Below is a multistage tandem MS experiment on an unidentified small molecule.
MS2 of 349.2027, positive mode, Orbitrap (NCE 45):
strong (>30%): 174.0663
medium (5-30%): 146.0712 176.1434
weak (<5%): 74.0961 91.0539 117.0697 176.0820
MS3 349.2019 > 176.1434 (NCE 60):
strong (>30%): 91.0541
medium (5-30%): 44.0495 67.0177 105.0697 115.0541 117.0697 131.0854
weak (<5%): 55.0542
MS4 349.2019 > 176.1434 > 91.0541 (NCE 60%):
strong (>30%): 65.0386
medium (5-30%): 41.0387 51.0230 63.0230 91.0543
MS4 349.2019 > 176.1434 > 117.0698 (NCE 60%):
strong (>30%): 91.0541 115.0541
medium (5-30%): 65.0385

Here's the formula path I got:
C21H25N4O+ -(C9H7N3O)-> C12H18N+ -(C5H11N)-> C7H7+
C21H25N4O+ -(C9H7N3O)-> C12H18N+ -(C3H9N)-> C9H9+
Adduct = [M+H]+
Formula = C21H24N4O
Smiles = Cc1nc2ccnn2c(C)c1C(=O)N1CCCC(c2ccccc2)CC1
